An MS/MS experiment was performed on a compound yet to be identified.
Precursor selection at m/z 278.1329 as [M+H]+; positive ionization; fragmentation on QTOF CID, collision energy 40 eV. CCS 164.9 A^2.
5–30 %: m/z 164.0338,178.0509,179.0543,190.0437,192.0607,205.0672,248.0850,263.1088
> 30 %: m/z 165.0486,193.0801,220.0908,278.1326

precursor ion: C14H20N3OS+
fragments: 263.1088 C13H17N3OS+, 248.0850 C12H14N3OS+, 220.0908 C11H14N3S+, 192.0607 C9H10N3S+, 190.0437 C9H8N3S+, 165.0486 C8H9N2S+
formula: C14H19N3OS
rdbe: 7
smiles: CCc1cc2c(N3CC(C)OC(C)C3)ncnc2s1
name: 4-{6-ethylthieno[2,3-d]pyrimidin-4-yl}-2,6-dimethylmorpholine
